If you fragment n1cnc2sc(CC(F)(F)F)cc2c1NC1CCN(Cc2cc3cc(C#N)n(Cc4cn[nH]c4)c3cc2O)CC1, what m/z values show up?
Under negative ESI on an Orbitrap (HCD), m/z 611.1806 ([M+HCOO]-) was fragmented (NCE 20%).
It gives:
565.173 : 317 "C27H24F3N8OS-",
545.167 : 702,
539.213 : 126,
525.161 : 509,
496.212 : 39,
485.136 : 999,
465.130 : 449,
445.124 : 403,
94.981 : 48
